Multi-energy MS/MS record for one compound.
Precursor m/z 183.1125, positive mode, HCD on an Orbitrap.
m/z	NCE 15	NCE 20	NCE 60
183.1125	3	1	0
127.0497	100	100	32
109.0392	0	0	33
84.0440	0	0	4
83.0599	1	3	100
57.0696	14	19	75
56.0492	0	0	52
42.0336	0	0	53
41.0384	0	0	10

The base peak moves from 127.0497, C5H7N2O2+, at the lowest energy to 83.0599, C4H7N2+, at the highest.
Ion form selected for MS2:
[M+H]+
Main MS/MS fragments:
127.0497 C5H7N2O2+, 109.0392 C5H5N2O+, 83.0599 C4H7N2+, 57.0696 C4H9+
Which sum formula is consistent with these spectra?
C9H14N2O2
Can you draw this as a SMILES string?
Cc1c(C(=O)O)cnn1C(C)(C)C
